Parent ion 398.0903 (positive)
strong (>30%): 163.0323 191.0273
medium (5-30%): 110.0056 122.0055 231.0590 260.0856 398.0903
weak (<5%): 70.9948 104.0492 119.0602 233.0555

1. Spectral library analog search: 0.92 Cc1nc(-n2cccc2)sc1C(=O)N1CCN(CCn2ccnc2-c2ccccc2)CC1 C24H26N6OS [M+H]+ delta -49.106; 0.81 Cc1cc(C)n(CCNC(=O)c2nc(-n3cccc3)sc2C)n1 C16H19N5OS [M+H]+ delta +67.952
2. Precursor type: [M+H]+
3. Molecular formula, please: C16H14F3N5O2S
4. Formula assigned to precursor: C16H15F3N5O2S+
5. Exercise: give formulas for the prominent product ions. 191.0273 C9H7N2OS+; 163.0323 C8H7N2S+; 110.0056 C5H4NS+
6. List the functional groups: amide, pyrrolidine, thiazole, trifluoromethyl
7. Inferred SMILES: Cc1nc(-n2cccc2)sc1C(=O)N1CCC(c2noc(C(F)(F)F)n2)C1
8. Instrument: Orbitrap ID-X
9. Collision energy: NCE 45
